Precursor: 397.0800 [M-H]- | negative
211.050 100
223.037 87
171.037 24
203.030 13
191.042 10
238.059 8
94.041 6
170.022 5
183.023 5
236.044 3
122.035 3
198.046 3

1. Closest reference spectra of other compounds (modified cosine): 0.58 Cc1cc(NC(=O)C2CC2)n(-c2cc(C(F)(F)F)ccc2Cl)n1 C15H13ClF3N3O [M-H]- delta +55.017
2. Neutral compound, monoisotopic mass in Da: 398.0870
3. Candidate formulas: C16H14ClF3N6O (+0.8 ppm), C9H22ClF2N6O3PS (+1.1 ppm), C9H25ClFN6O2PS2 (-4.5 ppm), C22H20ClO3P (+8.6 ppm), C13H25Cl2FO8 (-9.5 ppm); 221 CHNOPSFCl formulas within 10 ppm
4. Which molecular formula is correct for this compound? C16H14ClF3N6O
5. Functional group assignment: amide, benzene ring, pyrazole, trifluoromethyl, aryl chloride
6. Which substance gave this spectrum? N-{1-[2-chloro-5-(trifluoromethyl)phenyl]-3-methyl-1H-pyrazol-5-yl}-3-(4H-1,2,4-triazol-3-yl)propanamide
7. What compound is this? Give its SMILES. Cc1cc(NC(=O)CCc2nnc[nH]2)n(-c2cc(C(F)(F)F)ccc2Cl)n1
8. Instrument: Bruker timsTOF Pro 2
9. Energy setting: 60 eV
10. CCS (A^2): 186.6
